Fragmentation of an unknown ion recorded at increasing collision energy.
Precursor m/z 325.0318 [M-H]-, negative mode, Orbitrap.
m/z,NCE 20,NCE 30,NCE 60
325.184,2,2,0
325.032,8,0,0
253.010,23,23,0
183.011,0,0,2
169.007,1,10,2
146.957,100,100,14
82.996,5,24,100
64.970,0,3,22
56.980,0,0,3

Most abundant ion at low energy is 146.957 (C4H3O2S2-); at high energy it is 82.996 (C4H3S-).
Q: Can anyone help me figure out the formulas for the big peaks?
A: 253.010 C10H9N2O2S2-, 169.007 C6H5N2O2S-, 146.957 C4H3O2S2-, 82.996 C4H3S-, 64.970 HO2S-
Q: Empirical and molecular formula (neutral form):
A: C13H14N2O4S2
Q: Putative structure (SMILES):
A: CC(C(=O)O)N(Cc1cccnc1)S(=O)(=O)c1ccsc1
